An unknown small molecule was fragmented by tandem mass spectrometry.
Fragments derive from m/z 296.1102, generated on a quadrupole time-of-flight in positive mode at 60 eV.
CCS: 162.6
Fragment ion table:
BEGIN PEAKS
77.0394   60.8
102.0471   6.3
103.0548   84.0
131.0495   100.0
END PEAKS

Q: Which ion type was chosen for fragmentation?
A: [M+H]+
Q: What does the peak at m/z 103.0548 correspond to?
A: C8H7+
Q: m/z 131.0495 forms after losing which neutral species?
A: C6H9F2NO2
Q: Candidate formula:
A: C15H15F2NO3
Q: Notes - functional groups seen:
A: carboxylic acid, tertiary amine, benzene ring, piperidine, furan
Q: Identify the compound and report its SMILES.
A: O=C(O)C1CCN(Cc2coc3ccccc23)CC1(F)F
